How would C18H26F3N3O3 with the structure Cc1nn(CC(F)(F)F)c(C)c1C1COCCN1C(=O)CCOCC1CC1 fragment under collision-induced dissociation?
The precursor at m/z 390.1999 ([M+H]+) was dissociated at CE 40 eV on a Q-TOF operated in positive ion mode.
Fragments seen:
72.0446:5 86.0600:50 98.0601:63 116.0709:100 140.1069:2 152.1074:7 158.0818:8 170.1179:22 191.0796:7 203.0801:4 205.0953:5 221.0902:68 264.1328:6 275.1372:20
CCS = 186.6
